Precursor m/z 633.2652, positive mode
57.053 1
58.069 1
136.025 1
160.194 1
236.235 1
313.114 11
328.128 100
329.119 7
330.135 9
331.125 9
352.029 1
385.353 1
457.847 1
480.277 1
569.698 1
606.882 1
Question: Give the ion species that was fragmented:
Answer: [2M+Na]+
Question: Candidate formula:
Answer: C15H19N3O4
Question: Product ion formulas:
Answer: 328.128 C15H19N3NaO4+
Question: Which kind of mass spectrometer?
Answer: Bruker timsTOF Pro 2
Question: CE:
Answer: 40 eV
Question: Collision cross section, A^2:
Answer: 232.4
